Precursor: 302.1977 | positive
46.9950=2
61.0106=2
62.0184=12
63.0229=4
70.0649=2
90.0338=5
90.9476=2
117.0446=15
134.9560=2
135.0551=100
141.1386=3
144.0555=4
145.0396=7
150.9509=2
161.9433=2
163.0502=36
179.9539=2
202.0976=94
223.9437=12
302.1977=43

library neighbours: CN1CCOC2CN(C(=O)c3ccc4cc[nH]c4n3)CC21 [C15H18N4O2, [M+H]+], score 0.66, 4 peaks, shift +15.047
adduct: [M+H]+
formula: C16H23N5O
precursor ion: C16H24N5O+
fragments: 202.0976 C11H12N3O+, 145.0396 C8H5N2O+, 117.0446 C7H5N2+
groups: amide; tertiary amine; pyridine; piperazine
smiles: CC(CNC(=O)c1ccc2cc[nH]c2n1)N1CCN(C)CC1
instrument: Orbitrap ID-X, MSn scans merged into one pseudo-MS2
collision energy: merged NCE 20/30/40/60
